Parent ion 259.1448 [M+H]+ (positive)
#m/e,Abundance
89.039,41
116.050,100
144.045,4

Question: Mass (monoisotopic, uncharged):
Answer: 258.1368
Question: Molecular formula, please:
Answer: C15H18N2O2
Question: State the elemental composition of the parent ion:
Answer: C15H19N2O2+
Question: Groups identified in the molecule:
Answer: amide, benzene ring, indole, morpholine
Question: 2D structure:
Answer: CC1OCCN(C(=O)c2cccc3[nH]ccc23)C1C
Question: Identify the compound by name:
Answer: 4-(2,3-dimethylmorpholine-4-carbonyl)-1H-indole
Question: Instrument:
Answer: Bruker timsTOF Pro 2
Question: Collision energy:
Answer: 60 eV
Question: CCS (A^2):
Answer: 157.5
